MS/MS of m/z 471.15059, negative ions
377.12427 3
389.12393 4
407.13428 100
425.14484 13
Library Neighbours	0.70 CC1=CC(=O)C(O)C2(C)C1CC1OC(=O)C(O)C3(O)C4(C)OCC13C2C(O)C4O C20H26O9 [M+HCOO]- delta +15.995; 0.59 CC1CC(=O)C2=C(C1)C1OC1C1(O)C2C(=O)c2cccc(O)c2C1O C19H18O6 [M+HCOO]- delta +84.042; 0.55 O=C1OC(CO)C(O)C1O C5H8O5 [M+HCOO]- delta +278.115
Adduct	[M+HCOO]-
Formula	C20H26O10
Fragments	425.14484 C20H25O10-, 407.13428 C20H23O9-, 389.12393 C20H21O8-
Rdbe	8
Np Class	Terpenoids; Triterpenoids; Quassinoids
Groups	lactone; ketone; alcohol
Smiles	CC1=CC(=O)C(O)C2(C)C1CC1OC(=O)C(O)C3(O)C4(CO)OCC13C2C(O)C4O
Name	yadanziolide A
Instrument	Orbitrap ID-X
Collision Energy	NCE 15%
